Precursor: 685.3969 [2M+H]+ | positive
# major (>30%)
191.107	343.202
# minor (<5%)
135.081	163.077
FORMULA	C20H26N2O3
SMILES	CCOc1cc(CNCc2noc3c2CCCC3)c2c(c1)CC(C)O2
INSTRUMENT	Bruker timsTOF Pro 2
COLLISION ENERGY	20/40/60 eV combined
CCS	262.7
